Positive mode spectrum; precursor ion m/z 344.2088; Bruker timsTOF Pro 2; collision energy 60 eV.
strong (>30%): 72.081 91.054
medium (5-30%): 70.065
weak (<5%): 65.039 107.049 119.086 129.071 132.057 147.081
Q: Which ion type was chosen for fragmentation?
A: [M+H]+
Q: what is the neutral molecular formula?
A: C18H25N5O2
Q: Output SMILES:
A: CC(NC(=O)Nc1ccn(CCN(C)C)n1)C1COc2ccccc21
